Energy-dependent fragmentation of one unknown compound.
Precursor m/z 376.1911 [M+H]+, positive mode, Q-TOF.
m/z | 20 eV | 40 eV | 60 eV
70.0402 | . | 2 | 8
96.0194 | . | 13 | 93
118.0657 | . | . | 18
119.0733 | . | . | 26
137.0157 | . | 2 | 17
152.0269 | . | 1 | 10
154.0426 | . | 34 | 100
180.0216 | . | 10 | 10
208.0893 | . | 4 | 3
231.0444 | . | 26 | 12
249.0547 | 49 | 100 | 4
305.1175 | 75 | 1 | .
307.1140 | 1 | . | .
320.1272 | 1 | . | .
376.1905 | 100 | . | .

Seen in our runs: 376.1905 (C19H27ClN5O+) tops the low-energy scan, 154.0426 (C8H9ClN+) tops the high-energy scan.
FRAGMENTS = 305.1175 C15H18ClN4O+, 249.0547 C11H10ClN4O+, 231.0444 C11H8ClN4+, 154.0426 C8H9ClN+, 137.0157 C8H6Cl+, 119.0733 C8H9N+, 118.0657 C8H8N+, 96.0194 C3H2N3O+
FORMULA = C19H26ClN5O
SMILES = CC(C)(C)n1cnc(C(=O)NCC(c2cccc(Cl)c2)N2CCCC2)n1
NAME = 1-tert-butyl-N-[2-(3-chlorophenyl)-2-(pyrrolidin-1-yl)ethyl]-1H-1,2,4-triazole-3-carboxamide
